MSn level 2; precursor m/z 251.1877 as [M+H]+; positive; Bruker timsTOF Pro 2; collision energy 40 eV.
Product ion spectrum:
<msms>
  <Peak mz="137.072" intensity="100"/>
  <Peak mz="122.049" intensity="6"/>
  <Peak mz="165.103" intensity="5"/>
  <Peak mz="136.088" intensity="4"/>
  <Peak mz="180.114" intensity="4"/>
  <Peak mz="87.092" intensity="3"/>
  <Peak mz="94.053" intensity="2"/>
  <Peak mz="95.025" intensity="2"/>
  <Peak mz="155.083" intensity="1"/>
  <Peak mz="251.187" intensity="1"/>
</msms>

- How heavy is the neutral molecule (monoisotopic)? 250.1794
- Candidate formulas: C11H27N2O2P (-2.4 ppm), C12H27ClN2O (-3.1 ppm), C13H22N4O (+4.2 ppm), C10H26N4OS (-9.2 ppm), C12H26O5 (+9.6 ppm); 6 CHNOPSFCl formulas within 10 ppm
- Elemental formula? C13H22N4O
- Annotate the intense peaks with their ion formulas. 180.114 C9H14N3O+, 165.103 C9H13N2O+, 137.072 C7H9N2O+, 136.088 C7H10N3+, 122.049 C6H6N2O+
- If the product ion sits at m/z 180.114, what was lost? C4H9N
- Moieties: amide, secondary amine, piperazine, pyrazole
- Chemical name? 1-[1-ethyl-3-(propan-2-yl)-1H-pyrazole-5-carbonyl]piperazine
- Propose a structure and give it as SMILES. CCn1nc(C(C)C)cc1C(=O)N1CCNCC1
